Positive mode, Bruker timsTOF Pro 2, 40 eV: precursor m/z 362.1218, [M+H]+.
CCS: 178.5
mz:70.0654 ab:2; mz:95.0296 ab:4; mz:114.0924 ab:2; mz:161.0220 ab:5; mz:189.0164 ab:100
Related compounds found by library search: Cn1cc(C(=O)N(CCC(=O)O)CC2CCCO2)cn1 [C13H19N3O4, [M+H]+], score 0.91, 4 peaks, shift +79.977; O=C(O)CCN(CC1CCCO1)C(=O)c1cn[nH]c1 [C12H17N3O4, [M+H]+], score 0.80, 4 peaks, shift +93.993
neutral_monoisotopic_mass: 361.1137
Neutral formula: C16H18F3NO5
Give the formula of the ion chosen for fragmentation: C16H19F3NO5+
Product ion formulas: 189.0164 C8H4F3O2+; 161.0220 C7H4F3O+
Determine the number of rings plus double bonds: 7
What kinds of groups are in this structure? carboxylic acid, amide, benzene ring, trifluoromethyl
Molecular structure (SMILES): O=C(O)CCN(C(=O)c1ccc(OC(F)(F)F)cc1)C1CCOCC1
